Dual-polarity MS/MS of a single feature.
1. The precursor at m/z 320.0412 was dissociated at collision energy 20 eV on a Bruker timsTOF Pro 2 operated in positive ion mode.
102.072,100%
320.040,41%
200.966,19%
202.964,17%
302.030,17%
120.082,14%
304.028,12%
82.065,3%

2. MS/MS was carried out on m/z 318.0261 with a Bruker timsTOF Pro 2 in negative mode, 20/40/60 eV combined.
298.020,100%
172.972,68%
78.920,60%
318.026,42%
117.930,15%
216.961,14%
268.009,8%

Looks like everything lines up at 319.0339 from 320.0412 as [M+H]+, 319.0334 from 318.0261 as [M-H]- neutral.
1. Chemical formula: C11H15BrFN3O2
2. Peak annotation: from the [M-H]- precursor, 298.020 C11H13BrN3O2-, 268.009 C10H11BrN3O-, 172.972 C5H6BrN2-, 78.920 Br-
3. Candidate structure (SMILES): CCc1n[nH]c(C(=O)N2CC(F)CC2CO)c1Br
